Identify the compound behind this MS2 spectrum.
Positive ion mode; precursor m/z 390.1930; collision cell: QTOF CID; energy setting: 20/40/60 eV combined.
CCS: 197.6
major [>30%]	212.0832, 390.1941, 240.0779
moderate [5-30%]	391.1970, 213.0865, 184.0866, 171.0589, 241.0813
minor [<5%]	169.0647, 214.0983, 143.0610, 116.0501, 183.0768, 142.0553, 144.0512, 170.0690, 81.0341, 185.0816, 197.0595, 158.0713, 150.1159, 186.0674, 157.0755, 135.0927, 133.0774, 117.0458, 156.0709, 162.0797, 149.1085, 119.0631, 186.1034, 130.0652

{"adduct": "[M+H]+", "formula": "C22H23N5O2", "smiles": "Cc1nn(C)c2nc(-c3ccco3)cc(C(=O)N(C)c3ccccc3N(C)C)c12"}
